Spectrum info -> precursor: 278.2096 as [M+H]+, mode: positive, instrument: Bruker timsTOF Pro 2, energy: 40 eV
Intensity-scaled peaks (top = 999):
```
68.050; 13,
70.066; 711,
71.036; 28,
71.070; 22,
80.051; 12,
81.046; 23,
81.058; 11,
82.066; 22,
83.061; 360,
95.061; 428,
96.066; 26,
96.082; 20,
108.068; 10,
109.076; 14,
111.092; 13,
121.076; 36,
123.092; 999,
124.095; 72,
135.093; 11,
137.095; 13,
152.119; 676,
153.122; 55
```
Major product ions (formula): 152.119 C8H14N3+, 123.092 C7H11N2+, 95.061 C5H7N2+, 83.061 C4H7N2+, 70.066 C4H8N+. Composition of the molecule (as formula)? C13H23N7. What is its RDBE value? 6. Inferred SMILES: CCCCn1nnnc1CNC(C)Cn1cc(C)cn1.
